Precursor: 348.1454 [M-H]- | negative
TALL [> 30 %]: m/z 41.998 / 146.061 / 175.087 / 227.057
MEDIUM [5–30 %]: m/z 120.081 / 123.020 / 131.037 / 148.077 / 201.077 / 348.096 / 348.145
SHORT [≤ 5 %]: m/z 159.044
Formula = C19H19N5O2
Smiles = C1(c2nc(-c3cccnc3)no2)CN(C(=O)Nc2ccc(C)c(C)c2)C1
Instrument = Orbitrap ID-X, MSn scans merged into one pseudo-MS2
Collision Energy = stepped or merged NCE 15/20/40/60
